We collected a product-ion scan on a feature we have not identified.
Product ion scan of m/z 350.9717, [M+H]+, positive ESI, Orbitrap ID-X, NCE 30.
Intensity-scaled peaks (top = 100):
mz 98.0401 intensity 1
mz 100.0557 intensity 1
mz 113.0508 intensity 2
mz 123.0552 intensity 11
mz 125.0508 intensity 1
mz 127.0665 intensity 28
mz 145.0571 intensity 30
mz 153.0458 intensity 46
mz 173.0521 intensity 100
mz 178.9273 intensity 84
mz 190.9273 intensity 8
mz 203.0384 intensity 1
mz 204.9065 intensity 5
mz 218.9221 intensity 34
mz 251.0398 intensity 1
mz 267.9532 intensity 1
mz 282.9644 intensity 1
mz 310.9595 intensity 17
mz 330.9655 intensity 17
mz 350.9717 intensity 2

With [M+H]+ as the ion type, we get M = 350.9717 - 1.0073 = 349.9644.
Allowing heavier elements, C10H9BrF2N4OS fits at -1.2 ppm (RDBE 7).
Fragments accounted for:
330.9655 C10H9BrFN4OS+, loss of hydrogen fluoride (FH)
310.9595 C10H8BrN4OS+, loss of F2H2
218.9221 C5H4BrN2OS+, loss of C5H6F2N2
178.9273 C3H4BrN2S+, loss of C7H6F2N2O
173.0521 C7H7F2N2O+, loss of C3H3BrN2S
153.0458 C7H6FN2O+, loss of C3H4BrFN2S
145.0571 C6H7F2N2+, loss of C4H3BrN2OS
127.0665 C6H8FN2+, loss of C4H2BrFN2OS
123.0552 C6H7N2O+, loss of C4H3BrF2N2S
The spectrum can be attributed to N-(5-bromo-1,3-thiazol-2-yl)-2-[3-(difluoromethyl)-5-methyl-1H-pyrazol-1-yl]acetamide, C10H9BrF2N4OS, Cc1cc(C(F)F)nn1CC(=O)Nc1ncc(Br)s1.
